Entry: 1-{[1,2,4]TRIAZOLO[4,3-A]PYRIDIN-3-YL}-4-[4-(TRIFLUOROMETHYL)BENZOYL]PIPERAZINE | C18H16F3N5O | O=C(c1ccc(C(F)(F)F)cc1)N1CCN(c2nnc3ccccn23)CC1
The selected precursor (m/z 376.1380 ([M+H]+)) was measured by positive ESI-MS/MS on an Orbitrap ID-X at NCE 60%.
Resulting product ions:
93.0443   13% [C5H5N2+],
94.0521   3%,
143.0298   2%,
145.0255   9% [C7H4F3+],
147.0660   4% [C7H7N4+],
161.0817   3% [C8H9N4+],
163.0360   2%,
173.0207   100% [C8H4F3O+],
242.0784   6% [C12H11F3NO+]
